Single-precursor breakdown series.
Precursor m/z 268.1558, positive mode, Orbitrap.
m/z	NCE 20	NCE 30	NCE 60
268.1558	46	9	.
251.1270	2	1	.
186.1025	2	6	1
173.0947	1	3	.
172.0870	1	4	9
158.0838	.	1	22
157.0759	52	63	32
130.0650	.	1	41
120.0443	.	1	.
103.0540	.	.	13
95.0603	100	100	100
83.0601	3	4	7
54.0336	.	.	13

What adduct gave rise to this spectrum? [M+H]+. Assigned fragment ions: 158.0838 C10H10N2+, 157.0759 C10H9N2+, 103.0540 C8H7+, 95.0603 C5H7N2+. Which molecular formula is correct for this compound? C15H17N5. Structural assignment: Cn1ccnc1CNCc1ccc(-n2ccnc2)cc1.
